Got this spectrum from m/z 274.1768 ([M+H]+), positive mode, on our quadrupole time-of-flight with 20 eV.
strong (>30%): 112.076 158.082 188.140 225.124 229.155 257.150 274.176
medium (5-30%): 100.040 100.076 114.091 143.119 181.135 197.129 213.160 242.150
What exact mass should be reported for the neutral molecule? 273.1689. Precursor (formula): C12H24N3O4+. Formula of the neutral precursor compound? C12H23N3O4. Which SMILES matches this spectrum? COCCC(=O)N(CC(N)=O)CC1CN(C)CCO1.
